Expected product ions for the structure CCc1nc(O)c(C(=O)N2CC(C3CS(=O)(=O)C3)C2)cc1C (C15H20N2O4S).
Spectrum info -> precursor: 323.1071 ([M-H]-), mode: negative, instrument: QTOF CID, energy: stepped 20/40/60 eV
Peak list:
strong (>30%): 323.1073 259.1453 191.0831
medium (5-30%): 136.0772 108.0461 63.9631 179.0825 161.0726
Collision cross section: 180.9
